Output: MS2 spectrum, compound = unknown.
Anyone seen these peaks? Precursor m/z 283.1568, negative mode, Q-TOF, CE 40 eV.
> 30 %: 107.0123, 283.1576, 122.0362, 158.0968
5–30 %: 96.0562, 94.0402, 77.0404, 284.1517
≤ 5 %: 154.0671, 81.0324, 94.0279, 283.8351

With [M-H]- as the ion type, we get M = 283.1568 + 1.0073 = 284.1641.
For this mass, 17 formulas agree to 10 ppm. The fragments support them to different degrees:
C8H22ClFN8 +0.3 ppm, 77%
C16H20N4O +1.3 ppm, 97%
C13H21FN4O2 -2.7 ppm, 95%
C11H20F4N4 +5.9 ppm, 72%
Tied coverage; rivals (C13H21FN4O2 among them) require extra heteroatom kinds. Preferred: C16H20N4O, +1.3 ppm, RDBE 9.
Taking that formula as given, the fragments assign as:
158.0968 C11H12N-, loss of C5H7N3O
154.0671 C11H8N-, loss of C5H11N3O
122.0362 C5H4N3O-, loss of C11H15N
107.0123 C4HN3O-, loss of C12H18N
96.0562 C4H6N3-, loss of C12H13NO
94.0402 C4H4N3-, loss of C12H15NO
77.0404 C6H5-, loss of C10H14N4O
Parts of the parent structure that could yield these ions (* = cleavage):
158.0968 *N1CCC(c2ccccc2)CC1
122.0362 *C(=O)Nc1ccnn1C
107.0123 *C(=O)Nc1ccnn1*
96.0562 *Nc1ccnn1C
Compound: c1cccc(C2CCN(C(=O)Nc3ccnn3C)CC2)c1; Formula: C16H20N4O
